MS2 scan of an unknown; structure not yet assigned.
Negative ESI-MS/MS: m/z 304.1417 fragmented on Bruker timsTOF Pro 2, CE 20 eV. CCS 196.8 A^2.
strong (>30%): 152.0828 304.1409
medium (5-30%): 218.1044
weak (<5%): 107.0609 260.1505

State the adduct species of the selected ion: [M-H]-
Provide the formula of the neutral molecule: C14H19N5O3
Assigned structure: CCn1nc(C)cc1C(=O)Nc1ccn(C(C)(C)C(=O)O)n1
